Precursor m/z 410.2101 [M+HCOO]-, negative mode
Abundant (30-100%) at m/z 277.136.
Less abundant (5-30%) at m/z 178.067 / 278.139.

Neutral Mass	365.2115
Formula	C19H28FN3O3
Fragments	277.136 C15H18FN2O2-; 178.067 C10H9FNO-
Groups	amide; alcohol; urea; benzene ring; piperidine; aryl fluoride
Smiles	Cc1ccc(C(C)NC(=O)N2CCCC(O)(CC(=O)N(C)C)C2)cc1F
Name	3-[(dimethylcarbamoyl)methyl]-N-[(1R)-1-(3-fluoro-4-methylphenyl)ethyl]-3-hydroxypiperidine-1-carboxamide
Instrument	Bruker timsTOF Pro 2
Collision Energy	stepped 20/40/60 eV
Ccs	198.3
